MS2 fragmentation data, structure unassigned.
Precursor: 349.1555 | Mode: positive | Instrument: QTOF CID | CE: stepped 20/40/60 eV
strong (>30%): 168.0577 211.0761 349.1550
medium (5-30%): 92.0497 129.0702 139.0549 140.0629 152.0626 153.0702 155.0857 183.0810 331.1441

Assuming [M+H]+, what neutral mass results? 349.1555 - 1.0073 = 348.1482 Da.
70 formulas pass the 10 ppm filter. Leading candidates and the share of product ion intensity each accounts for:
C14H20N8OS +0.4 ppm, 100%
C18H21FN2O4 -0.9 ppm, 97%
C21H20N2O3 +2.4 ppm, 100%
C16H21ClN6O +4.8 ppm, 100%
C15H21N6O2P +5.4 ppm, 100%
Parsimony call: C21H20N2O3 (+2.4 ppm, RDBE 13) beats C14H20N8OS, which covers the fragments equally but needs more heteroatom kinds.
How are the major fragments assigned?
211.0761 C14H11O2+, loss of C7H10N2O
183.0810 C13H11O+, loss of C8H10N2O2
168.0577 C12H8O+, loss of C9H13N2O2
153.0702 C12H9+, loss of C9H12N2O3
140.0629 C11H8+, loss of C10H13N2O3
We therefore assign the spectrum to c1cc(OC)c(-c2ccccc2)cc1C(=O)Nc1nc(C)ccc1OC, a compound of formula C21H20N2O3.
